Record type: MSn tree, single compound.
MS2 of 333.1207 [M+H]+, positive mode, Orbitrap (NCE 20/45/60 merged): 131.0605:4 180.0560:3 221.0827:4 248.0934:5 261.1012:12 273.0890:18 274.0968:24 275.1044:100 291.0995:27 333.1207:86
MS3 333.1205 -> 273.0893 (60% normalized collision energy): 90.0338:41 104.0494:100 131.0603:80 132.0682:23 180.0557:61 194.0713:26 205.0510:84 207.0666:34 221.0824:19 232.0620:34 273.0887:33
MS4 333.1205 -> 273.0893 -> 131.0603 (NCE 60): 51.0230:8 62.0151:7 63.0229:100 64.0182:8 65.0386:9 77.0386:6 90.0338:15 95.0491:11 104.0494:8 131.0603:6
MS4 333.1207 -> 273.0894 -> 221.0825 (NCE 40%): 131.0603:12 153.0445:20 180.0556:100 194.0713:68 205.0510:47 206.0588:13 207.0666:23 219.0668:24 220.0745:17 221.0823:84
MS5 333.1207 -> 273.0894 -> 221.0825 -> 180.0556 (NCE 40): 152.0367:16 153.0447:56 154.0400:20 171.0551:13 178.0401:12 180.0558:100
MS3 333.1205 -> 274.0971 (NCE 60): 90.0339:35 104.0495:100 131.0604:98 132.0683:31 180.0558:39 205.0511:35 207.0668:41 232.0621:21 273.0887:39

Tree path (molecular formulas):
C16H13N8O+ -(CH4N2O)-> C15H9N6+ -(C7H2N4)-> C8H7N2+
C16H13N8O+ -(CH4N2O)-> C15H9N6+ -(C2N2)-> C13H9N4+ -(C2H3N)-> C11H6N3+
{"formula": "C16H12N8O", "smiles": "Cc1nc2ccc(-n3c(-c4nonc4N)nc4cnccc43)cc2[nH]1"}
